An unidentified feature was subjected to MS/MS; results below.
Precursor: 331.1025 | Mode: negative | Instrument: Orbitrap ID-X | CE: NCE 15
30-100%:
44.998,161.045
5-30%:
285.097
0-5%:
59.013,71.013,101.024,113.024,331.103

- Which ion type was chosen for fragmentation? [M+HCOO]-
- What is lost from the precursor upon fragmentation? CH2O2 (formic acid from the adduct) to 285.097
- Characteristic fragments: 113.024 = hexuronic-acid or hexose ring fragment
- Formula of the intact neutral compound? C13H18O7
- Class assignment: Organic oxygen compounds / Organooxygen compounds
- Natural-product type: Shikimates and Phenylpropanoids > Phenylpropanoids (C6-C3)
- Which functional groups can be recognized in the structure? alcohol, methoxy, glycoside, benzene ring
- Can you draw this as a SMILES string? COc1ccc(OC2OC(CO)C(O)C(O)C2O)cc1
- Name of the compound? Methylarbutin
